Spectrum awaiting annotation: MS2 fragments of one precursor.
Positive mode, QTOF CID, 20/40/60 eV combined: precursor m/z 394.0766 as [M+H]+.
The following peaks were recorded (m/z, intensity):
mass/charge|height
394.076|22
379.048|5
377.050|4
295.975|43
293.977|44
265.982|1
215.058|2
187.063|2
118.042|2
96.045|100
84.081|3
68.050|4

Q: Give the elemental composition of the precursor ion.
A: C17H21BrN3O3+
Q: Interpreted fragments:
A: 377.050 C17H18BrN2O3+, 293.977 C12H9BrNO3+, 96.045 C5H6NO+, 68.050 C4H6N+
Q: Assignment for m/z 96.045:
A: C5H6NO+
Q: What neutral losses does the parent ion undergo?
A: H3N (ammonia) to 377.050
Q: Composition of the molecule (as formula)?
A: C17H20BrN3O3
Q: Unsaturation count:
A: 9
Q: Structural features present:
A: amide, primary amine, benzene ring, piperidine, aryl bromide
Q: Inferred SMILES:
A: Cc1cc(COc2ccc(C(=O)N3CCC(N)CC3)cc2Br)on1
